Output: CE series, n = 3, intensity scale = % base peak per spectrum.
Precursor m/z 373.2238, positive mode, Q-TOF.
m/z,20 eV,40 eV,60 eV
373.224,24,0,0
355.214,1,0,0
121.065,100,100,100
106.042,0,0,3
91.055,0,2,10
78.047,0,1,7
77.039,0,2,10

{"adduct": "[M+H]+", "formula": "C20H28N4O3", "smiles": "COc1ccc(Cn2ccc(NC(=O)N3CC(C)(C)OC(C)(C)C3)n2)cc1"}
